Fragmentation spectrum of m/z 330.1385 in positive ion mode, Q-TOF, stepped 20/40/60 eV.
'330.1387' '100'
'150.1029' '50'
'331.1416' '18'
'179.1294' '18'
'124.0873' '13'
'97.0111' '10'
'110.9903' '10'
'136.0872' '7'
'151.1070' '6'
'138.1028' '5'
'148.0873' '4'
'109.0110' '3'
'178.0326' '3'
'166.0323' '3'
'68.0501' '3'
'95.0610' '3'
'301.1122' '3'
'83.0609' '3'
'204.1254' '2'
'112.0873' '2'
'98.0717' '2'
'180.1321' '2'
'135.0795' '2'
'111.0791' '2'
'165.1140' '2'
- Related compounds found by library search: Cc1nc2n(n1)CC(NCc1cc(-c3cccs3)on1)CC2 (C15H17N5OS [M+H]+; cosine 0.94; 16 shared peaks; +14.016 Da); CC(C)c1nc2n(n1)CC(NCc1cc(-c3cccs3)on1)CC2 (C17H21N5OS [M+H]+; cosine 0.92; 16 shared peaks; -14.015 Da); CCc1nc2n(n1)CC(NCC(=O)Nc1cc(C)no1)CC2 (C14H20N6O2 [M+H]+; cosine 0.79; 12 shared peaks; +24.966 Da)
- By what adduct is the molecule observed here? [M+H]+
- What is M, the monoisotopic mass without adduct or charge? 329.1310
- Candidate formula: C16H19N5OS
- Molecular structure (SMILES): CCc1nc2n(n1)CC(NCc1cc(-c3cccs3)on1)CC2
